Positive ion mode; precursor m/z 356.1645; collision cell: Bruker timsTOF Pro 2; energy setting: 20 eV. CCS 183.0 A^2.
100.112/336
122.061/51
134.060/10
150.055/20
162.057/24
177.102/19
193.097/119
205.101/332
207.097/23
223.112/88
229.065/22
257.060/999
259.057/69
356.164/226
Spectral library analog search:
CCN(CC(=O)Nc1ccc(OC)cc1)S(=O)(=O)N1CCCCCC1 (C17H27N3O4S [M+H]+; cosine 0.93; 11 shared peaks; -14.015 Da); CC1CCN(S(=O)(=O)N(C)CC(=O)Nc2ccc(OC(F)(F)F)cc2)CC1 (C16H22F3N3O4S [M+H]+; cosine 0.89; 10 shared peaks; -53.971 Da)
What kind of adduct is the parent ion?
[M+H]+
Neutral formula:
C16H25N3O4S
Elemental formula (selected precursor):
C16H26N3O4S+
Calculate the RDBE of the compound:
6
List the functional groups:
amide, methoxy, sulfonamide, benzene ring
SMILES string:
COc1ccc(NC(=O)CN(C)S(=O)(=O)N2CCCCCC2)cc1
Compound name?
2-[(azepane-1-sulfonyl)(methyl)amino]-N-(4-methoxyphenyl)acetamide
